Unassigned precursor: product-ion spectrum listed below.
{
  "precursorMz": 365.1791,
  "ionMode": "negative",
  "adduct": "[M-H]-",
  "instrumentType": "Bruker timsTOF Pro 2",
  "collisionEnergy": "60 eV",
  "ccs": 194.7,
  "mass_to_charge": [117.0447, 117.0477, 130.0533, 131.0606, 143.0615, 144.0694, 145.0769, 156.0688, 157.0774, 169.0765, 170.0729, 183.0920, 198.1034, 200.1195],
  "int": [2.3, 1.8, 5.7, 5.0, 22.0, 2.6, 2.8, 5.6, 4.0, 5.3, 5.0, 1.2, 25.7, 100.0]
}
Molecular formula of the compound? C21H23FN4O
Identify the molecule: 4-(1H-1,3-benzodiazol-2-yl)-N-[1-(4-fluorophenyl)ethyl]piperidine-1-carboxamide
Report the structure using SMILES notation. CC(NC(=O)N1CCC(c2nc3ccccc3[nH]2)CC1)c1ccc(F)cc1
